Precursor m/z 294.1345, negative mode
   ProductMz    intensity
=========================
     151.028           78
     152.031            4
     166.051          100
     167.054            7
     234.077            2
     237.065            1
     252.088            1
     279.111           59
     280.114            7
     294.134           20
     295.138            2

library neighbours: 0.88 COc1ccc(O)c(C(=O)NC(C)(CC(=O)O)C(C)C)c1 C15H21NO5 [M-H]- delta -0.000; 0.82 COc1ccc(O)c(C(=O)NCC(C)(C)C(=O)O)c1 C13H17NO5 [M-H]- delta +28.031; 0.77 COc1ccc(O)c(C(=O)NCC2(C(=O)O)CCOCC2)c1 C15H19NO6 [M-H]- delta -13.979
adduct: [M-H]-
formula: C15H21NO5
fragments: 279.111 C14H17NO5-; 166.051 C8H8NO3-; 151.028 C7H5NO3-
neutral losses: CH3 (a methyl radical) to 279.111
smiles: COc1ccc(O)c(C(=O)NCC(C)C(=O)OC(C)C)c1
name: propan-2-yl 3-[(2-hydroxy-5-methoxyphenyl)formamido]-2-methylpropanoate
instrument: Bruker timsTOF Pro 2
collision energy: 20 eV
ccs: 172.4
